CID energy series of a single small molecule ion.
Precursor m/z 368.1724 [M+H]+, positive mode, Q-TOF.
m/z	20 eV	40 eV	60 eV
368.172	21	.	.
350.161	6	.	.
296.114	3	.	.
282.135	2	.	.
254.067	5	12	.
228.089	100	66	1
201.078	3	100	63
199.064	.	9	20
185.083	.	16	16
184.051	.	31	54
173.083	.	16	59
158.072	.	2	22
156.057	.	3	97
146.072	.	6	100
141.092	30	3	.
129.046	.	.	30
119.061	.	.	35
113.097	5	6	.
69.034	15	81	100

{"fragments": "254.067 C12H8N5O2+, 228.089 C11H10N5O+, 185.083 C10H9N4+, 141.092 C8H13O2+, 69.034 C4H5O+", "formula": "C19H21N5O3", "smiles": "CC(C)C1OCCC1C(=O)Nc1ccccc1-n1ncc2c(=O)[nH]cnc21", "name": "N-(2-{4-oxo-1H,4H,5H-pyrazolo[3,4-d]pyrimidin-1-yl}phenyl)-2-(propan-2-yl)oxolane-3-carboxamide"}
